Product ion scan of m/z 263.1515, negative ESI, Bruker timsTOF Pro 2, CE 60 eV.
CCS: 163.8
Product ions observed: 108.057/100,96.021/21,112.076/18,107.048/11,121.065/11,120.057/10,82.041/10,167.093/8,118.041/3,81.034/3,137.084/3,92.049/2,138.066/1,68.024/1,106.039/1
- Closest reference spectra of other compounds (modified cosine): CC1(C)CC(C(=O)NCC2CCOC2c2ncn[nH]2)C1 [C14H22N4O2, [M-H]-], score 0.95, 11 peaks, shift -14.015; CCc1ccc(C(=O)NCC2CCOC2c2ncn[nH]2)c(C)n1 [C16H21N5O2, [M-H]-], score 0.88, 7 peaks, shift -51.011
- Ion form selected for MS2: [M-H]-
- Theoretical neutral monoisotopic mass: 264.1586
- Which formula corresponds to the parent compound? C13H20N4O2
- Write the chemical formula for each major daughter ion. 121.065 C8H9O-, 112.076 C6H10NO-, 108.057 C5H6N3-, 107.048 C7H7O-, 96.021 C3H2N3O-
- Elucidated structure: O=C(NCC1CCOC1c1ncn[nH]1)C1CCCC1
